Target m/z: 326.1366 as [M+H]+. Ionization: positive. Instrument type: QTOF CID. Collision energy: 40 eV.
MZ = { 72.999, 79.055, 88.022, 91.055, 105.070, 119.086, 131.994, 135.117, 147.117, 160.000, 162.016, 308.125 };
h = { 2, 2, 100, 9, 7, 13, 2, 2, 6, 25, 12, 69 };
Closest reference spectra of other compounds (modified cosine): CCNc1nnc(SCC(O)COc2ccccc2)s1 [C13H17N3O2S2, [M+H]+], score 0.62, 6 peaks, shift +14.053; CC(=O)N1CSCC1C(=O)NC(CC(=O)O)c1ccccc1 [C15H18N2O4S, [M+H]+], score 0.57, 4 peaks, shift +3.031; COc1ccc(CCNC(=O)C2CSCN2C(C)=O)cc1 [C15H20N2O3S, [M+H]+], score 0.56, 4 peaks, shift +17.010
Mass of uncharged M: 325.1283
Candidate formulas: C13H24ClNO6 (+0.3 ppm), C13H28NO2PS2 (-1.8 ppm), C14H28ClNOS2 (-2.3 ppm), C15H23N3OS2 (+3.3 ppm); 48 CHNOPSFCl formulas within 10 ppm
Determine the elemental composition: C15H23N3OS2
Annotate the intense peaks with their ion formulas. 308.125 C15H22N3S2+; 160.000 C4H6N3S2+; 119.086 C9H11+
Report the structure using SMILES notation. CN(C)c1nnc(SCC2(O)C3CC4CC(C3)CC2C4)s1
